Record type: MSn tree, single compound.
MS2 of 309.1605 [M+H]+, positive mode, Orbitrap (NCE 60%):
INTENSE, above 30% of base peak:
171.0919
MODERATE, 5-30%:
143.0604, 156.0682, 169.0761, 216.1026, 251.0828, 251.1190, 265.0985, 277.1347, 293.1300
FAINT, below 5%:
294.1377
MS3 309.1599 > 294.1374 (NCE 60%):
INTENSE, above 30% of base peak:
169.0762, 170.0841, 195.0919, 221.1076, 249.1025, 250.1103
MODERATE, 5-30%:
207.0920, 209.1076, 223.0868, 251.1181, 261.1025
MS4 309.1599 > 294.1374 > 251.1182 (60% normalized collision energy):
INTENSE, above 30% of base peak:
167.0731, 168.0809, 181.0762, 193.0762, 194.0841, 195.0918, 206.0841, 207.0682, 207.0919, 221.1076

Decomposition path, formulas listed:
C19H21N2O2+ -(CH3)-> C18H18N2O2+ -(C2H3O)-> C16H15N2O+
Formula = C19H20N2O2
Smiles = COc1ccc(C=C2CCCN=C2c2cccnc2)c(OC)c1
Name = Gts-21
